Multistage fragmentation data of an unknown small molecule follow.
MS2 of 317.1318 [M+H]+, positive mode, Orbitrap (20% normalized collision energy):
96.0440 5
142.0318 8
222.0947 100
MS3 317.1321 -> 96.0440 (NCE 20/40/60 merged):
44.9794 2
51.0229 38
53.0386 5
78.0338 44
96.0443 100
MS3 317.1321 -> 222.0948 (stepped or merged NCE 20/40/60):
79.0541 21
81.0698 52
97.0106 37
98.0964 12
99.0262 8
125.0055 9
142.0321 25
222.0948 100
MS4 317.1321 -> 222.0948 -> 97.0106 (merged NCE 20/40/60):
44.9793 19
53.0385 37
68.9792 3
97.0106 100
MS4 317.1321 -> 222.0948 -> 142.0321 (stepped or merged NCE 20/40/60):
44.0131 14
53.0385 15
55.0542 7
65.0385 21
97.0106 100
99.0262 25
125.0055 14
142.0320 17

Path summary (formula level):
C17H21N2O2S+ -(C12H15NOS)-> C5H6NO+
C17H21N2O2S+ -(C5H5NO)-> C12H16NOS+ -(C7H11NO)-> C5H5S+
C17H21N2O2S+ -(C5H5NO)-> C12H16NOS+ -(C6H8)-> C6H8NOS+
Molecular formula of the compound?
C17H20N2O2S
Any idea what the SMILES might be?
C1CC(Oc2ccccn2)CCC1NC(=O)Cc1cccs1
